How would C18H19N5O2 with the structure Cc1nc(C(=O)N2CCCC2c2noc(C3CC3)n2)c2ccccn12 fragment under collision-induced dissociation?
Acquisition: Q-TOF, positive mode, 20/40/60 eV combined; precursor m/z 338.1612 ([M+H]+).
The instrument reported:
strong (>30%): 159.0559
medium (5-30%): 105.0452 131.0609 338.1618
weak (<5%): 90.0343 104.0501 119.0369 228.1130
Ion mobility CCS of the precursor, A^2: 180.6
